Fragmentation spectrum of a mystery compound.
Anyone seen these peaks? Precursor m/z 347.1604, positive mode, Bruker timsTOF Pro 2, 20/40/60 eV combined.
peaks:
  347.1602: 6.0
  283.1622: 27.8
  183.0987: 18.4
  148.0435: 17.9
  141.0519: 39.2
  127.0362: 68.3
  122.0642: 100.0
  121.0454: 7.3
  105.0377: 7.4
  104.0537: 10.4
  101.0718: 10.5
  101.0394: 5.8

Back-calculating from [M+H]+, 347.1604 - 1.0073 yields a neutral mass of 346.1531 Da.
We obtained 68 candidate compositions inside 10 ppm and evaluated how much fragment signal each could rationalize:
C11H22N8O3S -1.3 ppm, 100%
C16H24F2N2O2S +1.4 ppm, 100%
C10H26N4O7S +2.6 ppm, 98%
C19H23FN2OS +4.7 ppm, 100%
C9H27N6O4PS -6.0 ppm, 98%
Explained-intensity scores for C16H24F2N2O2S and C11H22N8O3S are indistinguishable; the molecular formula is C16H24F2N2O2S (+1.4 ppm, RDBE 5).
Peak-by-peak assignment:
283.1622 C15H21F2N2O+, loss of CH4OS
183.0987 C11H13F2+, loss of C5H12N2O2S
148.0435 C5H10NO2S+, loss of C11H15F2N
127.0362 C7H5F2+, loss of C9H20N2O2S
122.0642 C4H12NOS+, loss of C12H13F2NO
Substructures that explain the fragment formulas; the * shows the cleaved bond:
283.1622 *CC(C)NC(=O)NC(c1ccc(F)cc1F)C(C)(C)C
183.0987 *C(c1ccc(F)cc1F)C(C)(C)C
148.0435 *C(=O)NC(C)CS(C)=O
127.0362 *C(*)c1ccc(F)cc1F
The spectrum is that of 1-[1-(2,4-difluorophenyl)-2,2-dimethylpropyl]-3-(1-methanesulfinylpropan-2-yl)urea, C16H24F2N2O2S, SMILES CC(CS(C)=O)NC(=O)NC(c1ccc(F)cc1F)C(C)(C)C.
